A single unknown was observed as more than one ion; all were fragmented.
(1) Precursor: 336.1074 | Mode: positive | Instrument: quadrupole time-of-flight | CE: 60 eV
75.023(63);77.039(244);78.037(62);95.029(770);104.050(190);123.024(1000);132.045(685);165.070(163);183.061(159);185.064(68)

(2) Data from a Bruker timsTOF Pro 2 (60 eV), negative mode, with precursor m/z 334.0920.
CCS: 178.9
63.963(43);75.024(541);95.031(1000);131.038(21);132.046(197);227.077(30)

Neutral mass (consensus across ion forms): 335.1001 from 336.1074 as [M+H]+; 335.0993 from 334.0920 as [M-H]-
formula	C17H18FNO3S
fragments	from the [M-H]- precursor, 132.046 C8H6NO-; 95.031 C6H4F-; 75.024 C6H3-; 63.963 O2S-
smiles	CC(C)S(=O)(=O)Cc1cccc(NC(=O)c2cccc(F)c2)c1
name	3-fluoro-N-{3-[(propane-2-sulfonyl)methyl]phenyl}benzamide
